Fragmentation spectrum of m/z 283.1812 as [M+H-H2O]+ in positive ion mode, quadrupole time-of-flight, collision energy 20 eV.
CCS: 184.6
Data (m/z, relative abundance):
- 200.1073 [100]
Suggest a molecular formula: C18H24N2O2. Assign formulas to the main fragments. 200.1073 C13H14NO+. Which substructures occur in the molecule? amide, alcohol, benzene ring, indole. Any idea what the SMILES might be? CC(O)C1(NC(=O)c2cc3cc(C(C)(C)C)ccc3[nH]2)CC1.
